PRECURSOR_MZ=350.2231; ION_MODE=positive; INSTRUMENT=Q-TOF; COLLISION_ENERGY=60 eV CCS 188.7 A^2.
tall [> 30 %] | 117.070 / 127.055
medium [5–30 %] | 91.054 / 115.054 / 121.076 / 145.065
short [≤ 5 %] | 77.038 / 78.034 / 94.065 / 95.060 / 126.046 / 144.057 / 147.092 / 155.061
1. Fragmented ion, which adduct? [M+H]+
2. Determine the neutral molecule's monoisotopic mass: 349.2154
3. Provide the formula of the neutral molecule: C22H27N3O
4. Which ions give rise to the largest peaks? 127.055 C10H7+, 121.076 C7H9N2+, 117.070 C9H9+
5. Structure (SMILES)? CC(C)c1ccc(C2CC2C(=O)N2CCN(c3ccccn3)CC2)cc1
6. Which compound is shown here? 1-{2-[4-(propan-2-yl)phenyl]cyclopropanecarbonyl}-4-(pyridin-2-yl)piperazine
